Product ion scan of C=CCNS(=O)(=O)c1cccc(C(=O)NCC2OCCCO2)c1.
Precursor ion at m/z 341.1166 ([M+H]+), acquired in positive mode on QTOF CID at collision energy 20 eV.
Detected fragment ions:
87.044 4
101.060 2
168.996 3
184.007 3
224.038 100
226.035 6
241.063 3
265.065 36
267.065 2
267.080 19
268.073 6
282.080 32
283.076 27
285.088 13
323.107 3
341.117 82
Ion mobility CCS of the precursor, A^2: 183.2
